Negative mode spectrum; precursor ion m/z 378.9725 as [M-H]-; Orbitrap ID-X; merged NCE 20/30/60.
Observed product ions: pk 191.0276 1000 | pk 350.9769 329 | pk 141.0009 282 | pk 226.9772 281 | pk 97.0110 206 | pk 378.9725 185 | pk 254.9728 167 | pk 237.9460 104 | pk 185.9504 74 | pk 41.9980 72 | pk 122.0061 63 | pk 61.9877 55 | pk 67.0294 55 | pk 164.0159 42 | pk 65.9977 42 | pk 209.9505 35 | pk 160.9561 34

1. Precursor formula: C16H9Cl2N2O3S-
2. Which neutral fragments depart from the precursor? CO (carbon monoxide) to 350.9769
3. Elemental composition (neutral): C16H10Cl2N2O3S
4. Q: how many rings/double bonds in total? 12
5. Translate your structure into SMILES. Cc1cc(C(=O)NN=Cc2coc3c(Cl)cc(Cl)cc3c2=O)cs1
